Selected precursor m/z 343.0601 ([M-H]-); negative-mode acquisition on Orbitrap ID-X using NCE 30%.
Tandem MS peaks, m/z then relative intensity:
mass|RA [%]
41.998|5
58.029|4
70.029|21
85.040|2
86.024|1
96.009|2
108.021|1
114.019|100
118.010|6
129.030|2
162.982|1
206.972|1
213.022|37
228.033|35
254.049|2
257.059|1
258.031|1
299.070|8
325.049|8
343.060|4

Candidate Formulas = C7H14F5N4O4P (+0.3 ppm), C13H16N2O7S (-1.3 ppm), C9H18ClF4N2O3P (-1.7 ppm), C9H13ClN10OS (-2.7 ppm); 55 CHNOPSFCl formulas within 5 ppm
Formula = C13H16N2O7S
Precursor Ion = C13H15N2O7S-
Smiles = NC(=O)CC(NS(=O)(=O)c1ccc2c(c1)OCCCO2)C(=O)O
Name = (2S)-3-carbamoyl-2-(3,4-dihydro-2H-1,5-benzodioxepine-7-sulfonamido)propanoic acid
